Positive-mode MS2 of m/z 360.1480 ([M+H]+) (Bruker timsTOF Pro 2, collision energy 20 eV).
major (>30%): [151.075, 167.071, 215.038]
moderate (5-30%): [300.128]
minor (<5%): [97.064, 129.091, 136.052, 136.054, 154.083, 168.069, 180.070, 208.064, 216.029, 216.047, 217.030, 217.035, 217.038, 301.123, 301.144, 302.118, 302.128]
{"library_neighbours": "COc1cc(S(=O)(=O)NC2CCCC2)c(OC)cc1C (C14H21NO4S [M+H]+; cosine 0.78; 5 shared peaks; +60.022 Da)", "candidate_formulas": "C16H25NO6S (+1.3 ppm), C19H22ClN3O2 (+1.9 ppm), C14H22ClF4N3O (+5.5 ppm); 69 CHNOPSFCl formulas within 10 ppm", "formula": "C16H25NO6S", "groups": "ester; methoxy; sulfonamide; benzene ring", "smiles": "O=S(=O)(NC(C)(CCC)C(=O)OC)c1cc(OC)c(OC)cc1C"}
